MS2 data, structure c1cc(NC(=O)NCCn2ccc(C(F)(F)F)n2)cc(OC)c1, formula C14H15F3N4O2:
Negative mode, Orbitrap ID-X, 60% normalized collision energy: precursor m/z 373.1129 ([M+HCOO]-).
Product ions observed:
MZ=41.9981 | y=5 / MZ=44.9977 | y=30 / MZ=107.0371 | y=68 / MZ=122.0606 | y=7 / MZ=135.0169 | y=100 / MZ=204.0382 | y=2
